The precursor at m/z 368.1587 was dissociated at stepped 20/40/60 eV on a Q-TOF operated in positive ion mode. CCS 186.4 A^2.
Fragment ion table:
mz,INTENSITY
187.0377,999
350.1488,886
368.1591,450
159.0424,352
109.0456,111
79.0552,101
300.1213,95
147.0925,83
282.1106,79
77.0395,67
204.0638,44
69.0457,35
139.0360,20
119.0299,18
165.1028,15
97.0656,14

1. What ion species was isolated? [M+H]+
2. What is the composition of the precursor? C18H21F3N3O2+
3. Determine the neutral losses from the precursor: H2O (water) to 350.1488
4. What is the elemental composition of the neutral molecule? C18H20F3N3O2
5. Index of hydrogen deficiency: 9
6. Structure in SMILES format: Cc1ccc(C(=O)NC2CC(Cn3cccn3)CC2O)cc1C(F)(F)F
